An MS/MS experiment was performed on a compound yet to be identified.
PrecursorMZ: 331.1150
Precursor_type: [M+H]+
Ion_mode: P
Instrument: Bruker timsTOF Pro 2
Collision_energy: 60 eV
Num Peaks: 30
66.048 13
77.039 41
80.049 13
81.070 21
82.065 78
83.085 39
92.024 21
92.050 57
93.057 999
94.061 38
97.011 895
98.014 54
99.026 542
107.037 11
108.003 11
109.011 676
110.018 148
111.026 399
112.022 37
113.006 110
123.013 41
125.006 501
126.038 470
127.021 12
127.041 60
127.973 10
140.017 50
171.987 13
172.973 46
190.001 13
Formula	C14H22N2O3S2
Smiles	C1CCCC1CNS(=O)(=O)c1ccc(CCNC(C)=O)s1
